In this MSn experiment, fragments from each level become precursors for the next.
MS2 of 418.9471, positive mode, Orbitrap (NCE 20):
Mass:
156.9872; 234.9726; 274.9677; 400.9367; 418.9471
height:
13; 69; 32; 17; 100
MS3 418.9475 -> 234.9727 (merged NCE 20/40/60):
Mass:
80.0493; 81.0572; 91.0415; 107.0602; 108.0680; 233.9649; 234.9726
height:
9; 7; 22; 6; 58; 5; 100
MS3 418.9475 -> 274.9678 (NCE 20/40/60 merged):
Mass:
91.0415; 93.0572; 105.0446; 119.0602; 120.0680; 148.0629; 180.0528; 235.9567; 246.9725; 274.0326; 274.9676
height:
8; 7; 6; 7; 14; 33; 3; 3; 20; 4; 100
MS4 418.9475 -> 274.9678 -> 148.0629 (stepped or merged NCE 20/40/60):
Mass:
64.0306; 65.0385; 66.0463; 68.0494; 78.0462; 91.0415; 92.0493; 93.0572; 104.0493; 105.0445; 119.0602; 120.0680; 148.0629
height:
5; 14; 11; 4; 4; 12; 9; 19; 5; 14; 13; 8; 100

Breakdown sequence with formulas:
C14H13ClIN2OS+ -(C6H5ClS)-> C8H8IN2O+ -(I)-> C8H8N2O+
ADDUCT: [M+H]+
FORMULA: C14H12ClIN2OS
SMILES: Cc1cc(I)cnc1NC(=O)CSc1ccc(Cl)cc1
